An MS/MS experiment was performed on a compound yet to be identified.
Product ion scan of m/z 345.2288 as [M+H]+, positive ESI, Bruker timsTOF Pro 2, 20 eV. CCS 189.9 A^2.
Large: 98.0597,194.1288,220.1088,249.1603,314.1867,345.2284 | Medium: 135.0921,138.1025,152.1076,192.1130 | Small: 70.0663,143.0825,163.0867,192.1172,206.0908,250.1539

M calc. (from [M+H]+): 345.2288 - 1.0073 = 344.2215 Da
Formula: C19H28N4O2, +0.9 ppm, RDBE 8 (one of 23 candidates at 10 ppm).
MS2 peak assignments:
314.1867 C18H24N3O2+, loss of methylamine (CH5N)
249.1603 C14H21N2O2+, loss of C5H8N2
220.1088 C11H14N3O2+, loss of C8H15N
194.1288 C10H16N3O+, loss of C9H13NO
192.1130 C10H14N3O+, loss of C9H15NO
152.1076 C9H14NO+, loss of C10H15N3O
138.1025 C7H12N3+, loss of C12H17NO2
135.0921 C8H11N2+, loss of C11H18N2O2
98.0597 C5H8NO+, loss of C14H21N3O
Formula C19H28N4O2 - structure Cc1c(C2C(C(=O)NCCC3=CCCCC3)CC(=O)N2C)cnn1C.
